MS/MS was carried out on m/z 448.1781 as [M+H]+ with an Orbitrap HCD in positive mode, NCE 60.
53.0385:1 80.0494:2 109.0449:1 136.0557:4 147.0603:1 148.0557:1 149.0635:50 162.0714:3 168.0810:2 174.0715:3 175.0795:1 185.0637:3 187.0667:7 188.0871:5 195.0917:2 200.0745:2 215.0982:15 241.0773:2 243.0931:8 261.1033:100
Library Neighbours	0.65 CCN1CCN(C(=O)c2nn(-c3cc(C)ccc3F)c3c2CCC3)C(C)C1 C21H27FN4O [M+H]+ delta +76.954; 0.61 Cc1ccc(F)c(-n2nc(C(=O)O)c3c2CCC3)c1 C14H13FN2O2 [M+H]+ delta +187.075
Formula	C24H22FN5O3
Fragments	243.0931 C14H12FN2O+, 215.0982 C13H12FN2+, 187.0667 C11H8FN2+, 185.0637 C12H8FN+
Rdbe	16
Smiles	Cc1ccc(-n2nc(C(=O)Nc3cccc(C4(C)NC(=O)NC4=O)c3)c3c2CCC3)c(F)c1
